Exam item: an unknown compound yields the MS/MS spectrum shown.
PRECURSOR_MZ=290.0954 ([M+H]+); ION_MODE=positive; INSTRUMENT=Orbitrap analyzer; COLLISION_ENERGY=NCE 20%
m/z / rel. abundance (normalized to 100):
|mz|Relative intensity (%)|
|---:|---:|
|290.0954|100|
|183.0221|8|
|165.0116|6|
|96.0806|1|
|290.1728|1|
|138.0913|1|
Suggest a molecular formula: C14H15N3O2S. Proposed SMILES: CC(C)(C)c1cc(Cn2cnc3sccc3c2=O)no1.
